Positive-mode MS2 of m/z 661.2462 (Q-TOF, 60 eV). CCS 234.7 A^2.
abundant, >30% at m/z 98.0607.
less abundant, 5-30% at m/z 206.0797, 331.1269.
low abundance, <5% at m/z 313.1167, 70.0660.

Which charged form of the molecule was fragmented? [2M+H]+. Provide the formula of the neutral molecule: C15H17F3N2O3. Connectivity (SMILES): Cc1c(NC(=O)C2CCCC(=O)N2)cccc1OCC(F)(F)F.
